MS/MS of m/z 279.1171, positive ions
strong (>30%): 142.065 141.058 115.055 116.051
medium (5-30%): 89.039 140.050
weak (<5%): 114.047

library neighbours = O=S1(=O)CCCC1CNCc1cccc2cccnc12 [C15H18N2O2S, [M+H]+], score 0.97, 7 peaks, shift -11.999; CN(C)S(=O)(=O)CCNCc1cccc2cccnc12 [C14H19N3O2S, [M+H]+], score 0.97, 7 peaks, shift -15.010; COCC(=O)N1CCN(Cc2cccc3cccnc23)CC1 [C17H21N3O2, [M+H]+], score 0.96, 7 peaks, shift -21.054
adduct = [M+H]+
neutral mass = 278.1089
candidate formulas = C19H15FO (-3.1 ppm), C14H18N2O2S (+3.3 ppm), C12H20FO4P (+5.4 ppm), C16H16F2O2 (-7.2 ppm); 28 CHNOPSFCl formulas within 10 ppm
formula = C14H18N2O2S
precursor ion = C14H19N2O2S+
groups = sulfonamide; benzene ring; pyridine
smiles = CCCS(=O)(=O)N(C)Cc1cccc2cccnc12
name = N-methyl-N-[(quinolin-8-yl)methyl]propane-1-sulfonamide
instrument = Bruker timsTOF Pro 2
collision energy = 60 eV
ccs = 157.2
